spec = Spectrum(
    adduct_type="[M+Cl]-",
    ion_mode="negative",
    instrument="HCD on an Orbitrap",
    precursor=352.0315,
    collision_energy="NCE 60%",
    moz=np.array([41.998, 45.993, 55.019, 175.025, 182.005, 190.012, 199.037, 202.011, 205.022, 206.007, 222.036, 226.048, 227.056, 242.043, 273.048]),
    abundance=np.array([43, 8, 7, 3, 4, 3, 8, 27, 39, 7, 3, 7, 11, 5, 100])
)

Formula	C12H10F3N3O4
Rdbe	8
Class	Azolidines / Imidazolidines
Smiles	CC1(C)NC(=O)N(c2ccc([N+](=O)[O-])c(C(F)(F)F)c2)C1=O
Name	nilutamide
